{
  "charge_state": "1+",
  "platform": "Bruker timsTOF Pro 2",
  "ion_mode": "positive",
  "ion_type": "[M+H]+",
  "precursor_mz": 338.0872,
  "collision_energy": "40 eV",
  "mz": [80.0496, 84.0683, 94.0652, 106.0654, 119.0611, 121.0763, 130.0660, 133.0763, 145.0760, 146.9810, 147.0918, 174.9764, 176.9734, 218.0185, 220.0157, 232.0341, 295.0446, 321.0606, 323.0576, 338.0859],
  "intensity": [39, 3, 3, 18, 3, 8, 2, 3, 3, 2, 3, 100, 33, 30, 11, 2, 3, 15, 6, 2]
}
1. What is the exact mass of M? 337.0793
2. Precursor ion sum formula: C16H15ClF2N3O+
3. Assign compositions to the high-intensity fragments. 218.0185 C9H7ClF2NO+; 174.9764 C7H2ClF2O+; 80.0496 C5H6N+
4. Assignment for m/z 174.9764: C7H2ClF2O+
5. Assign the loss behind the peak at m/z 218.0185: C7H8N2
6. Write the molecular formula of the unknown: C16H14ClF2N3O
7. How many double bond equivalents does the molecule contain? 10
8. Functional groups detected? amide; secondary amine; benzene ring; pyridine; piperazine; aryl fluoride; aryl chloride
9. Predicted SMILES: C1C(c2cccnc2)NCCN1C(=O)c1cc(F)c(Cl)cc1F
